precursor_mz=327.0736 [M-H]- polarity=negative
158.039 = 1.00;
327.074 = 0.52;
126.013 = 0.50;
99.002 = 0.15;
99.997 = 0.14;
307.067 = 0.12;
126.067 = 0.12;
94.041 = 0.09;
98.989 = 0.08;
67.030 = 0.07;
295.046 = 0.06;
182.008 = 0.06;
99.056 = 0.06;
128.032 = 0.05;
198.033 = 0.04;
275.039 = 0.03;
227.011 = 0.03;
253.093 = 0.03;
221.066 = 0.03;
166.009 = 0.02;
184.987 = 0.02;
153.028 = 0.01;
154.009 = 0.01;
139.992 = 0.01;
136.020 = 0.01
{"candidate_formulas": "C14H20Cl2F2O2 (+0.1 ppm), C13H14F2N4O2S (+1.0 ppm), C9H17ClN4O7 (+7.0 ppm); 83 CHNOPSFCl formulas within 10 ppm", "formula": "C13H14F2N4O2S", "fragments": "307.067 C13H12FN4O2S-; 158.039 C5H8N3OS-; 126.067 C5H8N3O-; 126.013 C4H4N3S-; 99.997 C2H2N3S-; 99.002 C3H3N2S-; 94.041 C4H4N3-; 67.030 C3H3N2-", "groups": "amide, methoxy, thioether, benzene ring, aryl fluoride", "smiles": "COCCn1cnnc1SCC(=O)Nc1cc(F)ccc1F", "instrument": "Bruker timsTOF Pro 2", "collision_energy": "stepped 20/40/60 eV", "ccs": "168.0"}
